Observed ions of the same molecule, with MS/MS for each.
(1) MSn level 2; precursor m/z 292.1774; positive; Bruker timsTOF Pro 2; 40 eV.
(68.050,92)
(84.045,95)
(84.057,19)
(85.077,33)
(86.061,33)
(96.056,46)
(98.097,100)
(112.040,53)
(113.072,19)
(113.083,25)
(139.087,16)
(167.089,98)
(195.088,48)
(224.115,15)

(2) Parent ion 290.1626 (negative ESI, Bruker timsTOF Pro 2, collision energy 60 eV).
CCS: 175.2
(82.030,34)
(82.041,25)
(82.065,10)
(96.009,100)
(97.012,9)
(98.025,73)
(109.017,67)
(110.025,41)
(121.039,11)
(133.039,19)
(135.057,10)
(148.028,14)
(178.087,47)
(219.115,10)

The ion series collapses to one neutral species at 291.1701 from 292.1774 as [M+H]+, 291.1699 from 290.1626 as [M-H]-.
Molecular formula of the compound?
C14H21N5O2
Annotated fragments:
from the [M-H]- precursor, 178.087 C10H12NO2-; 110.025 C5H4NO2-; 98.025 C4H4NO2-; 96.009 C4H2NO2-; 82.030 C4H4NO-
SMILES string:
Cn1nncc1CNC(=O)C1CC(=O)N(C2CCCC2)C1
